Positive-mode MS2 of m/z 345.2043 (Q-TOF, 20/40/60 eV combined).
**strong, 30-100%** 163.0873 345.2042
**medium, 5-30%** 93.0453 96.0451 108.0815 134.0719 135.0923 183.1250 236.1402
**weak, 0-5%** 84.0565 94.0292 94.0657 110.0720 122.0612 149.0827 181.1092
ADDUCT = [M+H]+
CANDIDATE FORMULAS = C16H29ClN4O2 (-2.6 ppm), C17H24N6O2 (+2.8 ppm), C12H22F2N10 (-7.8 ppm), C25H25F (+8.7 ppm); 38 CHNOPSFCl formulas within 10 ppm
FORMULA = C17H24N6O2
FRAGMENTS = 183.1250 C8H15N4O+; 163.0873 C9H11N2O+; 135.0923 C8H11N2+
GROUPS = amide; methoxy; pyrrolidine; pyrimidine
SMILES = COC1CC(c2nc(C)n[nH]2)N(C(=O)c2cnc(C(C)C)nc2C)C1
